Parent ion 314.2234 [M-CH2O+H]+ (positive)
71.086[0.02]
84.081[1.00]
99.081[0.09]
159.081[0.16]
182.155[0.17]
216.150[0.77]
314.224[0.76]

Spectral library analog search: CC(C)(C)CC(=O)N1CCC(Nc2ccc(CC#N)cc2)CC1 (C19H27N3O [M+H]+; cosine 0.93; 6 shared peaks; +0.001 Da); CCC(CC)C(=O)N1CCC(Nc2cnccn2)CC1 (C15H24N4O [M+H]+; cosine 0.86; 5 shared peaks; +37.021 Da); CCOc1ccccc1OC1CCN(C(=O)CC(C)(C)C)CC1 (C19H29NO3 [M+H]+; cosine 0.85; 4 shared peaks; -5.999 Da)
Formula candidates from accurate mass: C20H29N3O2 (+2.1 ppm), C10H27F2N9O2 (+3.2 ppm), C15H30ClN7 (+4.6 ppm), C15H27F2N7 (-8.5 ppm), C17H30F5N (-9.2 ppm); 21 CHNOPSFCl formulas within 10 ppm
Formula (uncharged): C20H29N3O2
What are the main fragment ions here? 159.081 C11H11O+; 99.081 C6H11O+; 84.081 C5H10N+
Diagnostic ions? 84.081 = tetrahydropyridinium (piperidine type)
Inferred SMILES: CN(C)C(=O)CC1CCN(C(=O)NCc2ccc3c(c2)CCC3)CC1
Instrument: Bruker timsTOF Pro 2
Collision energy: 20 eV
CCS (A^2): 178.5
